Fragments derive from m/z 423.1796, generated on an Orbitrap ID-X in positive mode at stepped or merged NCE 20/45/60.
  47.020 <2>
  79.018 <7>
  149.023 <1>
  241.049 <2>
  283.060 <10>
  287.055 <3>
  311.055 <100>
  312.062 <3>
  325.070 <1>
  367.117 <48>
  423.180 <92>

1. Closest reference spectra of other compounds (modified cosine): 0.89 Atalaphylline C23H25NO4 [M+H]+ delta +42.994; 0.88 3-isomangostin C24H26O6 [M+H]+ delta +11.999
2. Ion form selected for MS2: [M+H]+
3. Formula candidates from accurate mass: C13H26F4N6O3S (0.0 ppm), C20H33Cl2FN2S (-0.5 ppm), C25H26O6 (-1.5 ppm), C10H25ClF2N10O4 (+1.5 ppm), C26H27FO2S (+1.8 ppm); 87 CHNOPSFCl formulas within 5 ppm
4. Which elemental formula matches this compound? C25H26O6
5. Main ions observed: 367.117 C21H19O6+, 311.055 C17H11O6+, 287.055 C15H11O6+, 283.060 C16H11O5+, 79.018 C5H3O+
6. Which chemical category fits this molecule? Flavonoids
7. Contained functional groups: phenol; benzene ring; prenyl
8. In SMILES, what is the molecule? CC(C)=CCc1cc(-c2cc(=O)c3c(O)cc(O)c(CC=C(C)C)c3o2)cc(O)c1O
9. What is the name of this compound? Epimedokoreanin B
